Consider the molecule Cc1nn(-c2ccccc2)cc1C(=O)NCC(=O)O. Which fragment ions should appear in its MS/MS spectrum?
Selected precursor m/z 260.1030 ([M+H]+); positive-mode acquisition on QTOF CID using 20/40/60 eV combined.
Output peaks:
<5%: 130.066, 91.055, 117.058. 5-30%: 185.072 [C11H9N2O+], 214.099 [C12H12N3O+], 159.093 [C10H11N2+], 144.045, 77.039 [C6H5+], 158.062, 116.050, 104.050. >30%: 260.103 [C13H14N3O3+].
